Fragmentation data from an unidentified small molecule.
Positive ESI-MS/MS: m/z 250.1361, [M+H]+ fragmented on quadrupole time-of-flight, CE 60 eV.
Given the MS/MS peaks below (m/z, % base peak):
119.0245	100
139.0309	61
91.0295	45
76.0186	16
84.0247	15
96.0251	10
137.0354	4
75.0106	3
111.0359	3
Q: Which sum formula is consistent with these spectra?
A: C13H16FN3O
Q: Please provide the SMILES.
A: c1(F)ccc(NC(=O)N2CCC3(CCC3)C2)cn1
Q: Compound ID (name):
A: N-(6-fluoropyridin-3-yl)-6-azaspiro[3.4]octane-6-carboxamide
